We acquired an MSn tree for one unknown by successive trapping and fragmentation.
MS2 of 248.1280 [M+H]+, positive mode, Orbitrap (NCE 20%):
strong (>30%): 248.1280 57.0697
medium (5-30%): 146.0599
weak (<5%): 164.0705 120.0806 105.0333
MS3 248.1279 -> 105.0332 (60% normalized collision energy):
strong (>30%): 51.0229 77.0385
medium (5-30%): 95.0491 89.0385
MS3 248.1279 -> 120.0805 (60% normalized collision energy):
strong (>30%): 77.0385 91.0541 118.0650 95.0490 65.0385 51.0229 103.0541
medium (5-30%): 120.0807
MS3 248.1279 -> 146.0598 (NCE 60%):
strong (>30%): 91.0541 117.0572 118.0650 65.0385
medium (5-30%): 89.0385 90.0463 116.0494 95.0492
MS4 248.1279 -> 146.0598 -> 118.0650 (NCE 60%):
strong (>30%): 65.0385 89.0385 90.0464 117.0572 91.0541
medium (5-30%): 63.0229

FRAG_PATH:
C14H18NO3+ -(C7H13NO2)-> C7H5O+
C14H18NO3+ -(C6H8O3)-> C8H10N+
C14H18NO3+ -(C5H10O2)-> C9H8NO+ -(CO)-> C8H8N+
formula: C14H17NO3
smiles: CC(C)(C)C(=O)N1CCc2cc(C(=O)O)ccc21
